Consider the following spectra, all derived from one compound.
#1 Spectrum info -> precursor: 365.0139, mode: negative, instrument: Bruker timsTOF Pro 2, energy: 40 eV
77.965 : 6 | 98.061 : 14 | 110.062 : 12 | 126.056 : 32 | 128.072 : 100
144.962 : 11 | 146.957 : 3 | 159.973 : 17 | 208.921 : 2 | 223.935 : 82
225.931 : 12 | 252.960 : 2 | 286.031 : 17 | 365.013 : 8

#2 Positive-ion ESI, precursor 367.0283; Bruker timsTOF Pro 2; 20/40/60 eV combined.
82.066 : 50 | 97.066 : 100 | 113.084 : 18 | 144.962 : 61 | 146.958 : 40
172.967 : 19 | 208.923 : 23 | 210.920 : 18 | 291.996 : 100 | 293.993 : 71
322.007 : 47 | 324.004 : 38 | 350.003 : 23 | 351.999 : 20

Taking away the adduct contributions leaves 366.0212 from 365.0139 as [M-H]-; 366.0210 from 367.0283 as [M+H]+.
Formula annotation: C13H16Cl2N2O4S
Annotated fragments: from the [M-H]- precursor, 286.031 C12H13ClNO3S-, 223.935 C6H4Cl2NO2S-, 128.072 C6H10NO2-, 126.056 C6H8NO2-, 98.061 C5H8NO-
Canonical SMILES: O1CCC(CNS(=O)(=O)c2cc(Cl)ccc2Cl)(C(N)=O)CC1
